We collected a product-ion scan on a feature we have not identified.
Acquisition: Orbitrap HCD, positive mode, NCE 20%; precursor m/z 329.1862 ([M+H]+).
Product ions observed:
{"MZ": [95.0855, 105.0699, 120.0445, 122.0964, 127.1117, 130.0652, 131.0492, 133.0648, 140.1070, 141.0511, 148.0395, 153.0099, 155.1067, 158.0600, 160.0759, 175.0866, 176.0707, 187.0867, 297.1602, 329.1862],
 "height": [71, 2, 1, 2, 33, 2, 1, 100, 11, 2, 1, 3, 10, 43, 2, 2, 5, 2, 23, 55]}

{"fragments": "297.1602 C18H21N2O2+; 158.0600 C10H8NO+; 133.0648 C9H9O+; 127.1117 C8H15O+; 95.0855 C7H11+", "neutral_losses": "CH4O (methanol) to 297.1602", "formula": "C19H24N2O3", "rdbe": "9", "smiles": "COCCC1(c2nc(C3CCOc4ccccc43)no2)CCCC1"}
